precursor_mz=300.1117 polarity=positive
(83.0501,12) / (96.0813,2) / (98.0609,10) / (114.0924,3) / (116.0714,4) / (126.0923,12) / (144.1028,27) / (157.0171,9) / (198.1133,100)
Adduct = [M+H]+
Formula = C13H18ClN3O3
Precursor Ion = C13H19ClN3O3+
Fragments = 198.1133 C10H16NO3+, 157.0171 C6H6ClN2O+, 144.1028 C7H14NO2+, 126.0923 C7H12NO+, 116.0714 C5H10NO2+, 98.0609 C5H8NO+, 83.0501 C5H7O+
Smiles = O=C(CCn1cc(Cl)cn1)N1CCOCC12CCOC2
Instrument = Bruker timsTOF Pro 2
Collision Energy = 40 eV
Ccs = 166.8
